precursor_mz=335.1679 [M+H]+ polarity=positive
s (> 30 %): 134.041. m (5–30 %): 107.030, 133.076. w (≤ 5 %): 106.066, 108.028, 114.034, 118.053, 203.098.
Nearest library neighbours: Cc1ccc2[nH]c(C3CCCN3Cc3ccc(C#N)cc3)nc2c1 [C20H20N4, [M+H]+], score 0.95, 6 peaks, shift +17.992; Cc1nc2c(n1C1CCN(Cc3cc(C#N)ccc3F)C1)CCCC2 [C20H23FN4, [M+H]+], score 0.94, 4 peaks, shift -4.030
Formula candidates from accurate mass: C20H19FN4 (+3.7 ppm), C12H20F6N4 (+4.2 ppm), C12H26F3N2O3P (-8.1 ppm), C16H30O3S2 (-9.0 ppm); 40 CHNOPSFCl formulas within 10 ppm
What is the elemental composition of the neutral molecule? C20H19FN4
Give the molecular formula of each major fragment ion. 134.041 C8H5FN+, 133.076 C8H9N2+, 107.030 C7H4F+
Structural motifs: tertiary amine, nitrile, benzene ring, pyrrolidine, imidazole, aryl fluoride
Structure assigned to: 2-fluoro-3-{[2-(5-methyl-1H-1,3-benzodiazol-2-yl)pyrrolidin-1-yl]methyl}benzonitrile
Deduced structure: c12ccc(C)cc1nc(C1CCCN1Cc1cccc(C#N)c1F)[nH]2
MS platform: Bruker timsTOF Pro 2
Energy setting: 60 eV
CCS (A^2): 176.8
